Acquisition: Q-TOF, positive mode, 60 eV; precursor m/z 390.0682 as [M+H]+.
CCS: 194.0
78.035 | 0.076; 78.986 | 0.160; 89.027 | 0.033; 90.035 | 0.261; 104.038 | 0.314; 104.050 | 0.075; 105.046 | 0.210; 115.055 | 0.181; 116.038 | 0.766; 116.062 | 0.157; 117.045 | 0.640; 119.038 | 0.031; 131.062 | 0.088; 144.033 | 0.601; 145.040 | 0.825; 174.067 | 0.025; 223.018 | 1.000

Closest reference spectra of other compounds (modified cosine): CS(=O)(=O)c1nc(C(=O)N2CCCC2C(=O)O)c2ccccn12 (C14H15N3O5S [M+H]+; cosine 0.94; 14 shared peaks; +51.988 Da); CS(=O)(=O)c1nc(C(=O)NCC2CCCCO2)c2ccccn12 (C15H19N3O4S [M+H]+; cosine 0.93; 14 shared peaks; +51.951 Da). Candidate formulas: C18H16ClN3O3S (+2.1 ppm), C9H15F4NO11 (+7.2 ppm), C16H15ClF3N3OS (+8.4 ppm); 182 CHNOPSFCl formulas within 10 ppm. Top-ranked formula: C18H16ClN3O3S. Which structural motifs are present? amide, sulfone, benzene ring, pyridine, imidazole, aryl chloride. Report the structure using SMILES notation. c1ccc2c(C(=O)NC3(c4cccc(Cl)c4)CC3)nc(S(C)(=O)=O)n2c1.
